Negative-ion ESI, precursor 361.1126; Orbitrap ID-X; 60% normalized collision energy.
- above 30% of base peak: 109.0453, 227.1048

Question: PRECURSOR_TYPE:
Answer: [M+Cl]-
Question: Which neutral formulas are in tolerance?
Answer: C19H19FN2O2 (+0.4 ppm), C14H20ClFN6 (+3.1 ppm), C11H26N4O3S2 (-4.4 ppm); 21 CHNOPSFCl formulas within 5 ppm
Question: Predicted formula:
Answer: C19H19FN2O2
Question: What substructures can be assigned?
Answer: amide; lactam; benzene ring; aryl fluoride
Question: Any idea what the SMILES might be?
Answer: O=C(Cc1cccc(F)c1)NC1CCC(=O)NC1c1ccccc1
